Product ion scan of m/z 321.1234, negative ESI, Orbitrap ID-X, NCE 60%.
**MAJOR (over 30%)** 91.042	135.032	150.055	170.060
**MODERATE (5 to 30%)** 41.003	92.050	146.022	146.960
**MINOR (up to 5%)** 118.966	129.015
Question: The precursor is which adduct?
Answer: [M-H]-
Question: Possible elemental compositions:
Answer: C14H18F4N2O2 (+0.7 ppm), C7H18F4N8S (-1.4 ppm), C8H20F2N4O7 (+2.1 ppm), C19H18N2O3 (-3.3 ppm), C12H23N2O6P (+4.0 ppm); 24 CHNOPSFCl formulas within 5 ppm
Question: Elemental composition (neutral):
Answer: C19H18N2O3
Question: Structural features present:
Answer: ester, amide, methoxy, benzene ring, indole
Question: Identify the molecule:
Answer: METHYL 3-[3-(1H-INDOL-4-YL)PROPANAMIDO]BENZOATE
Question: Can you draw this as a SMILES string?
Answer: COC(=O)c1cccc(NC(=O)CCc2cccc3[nH]ccc23)c1
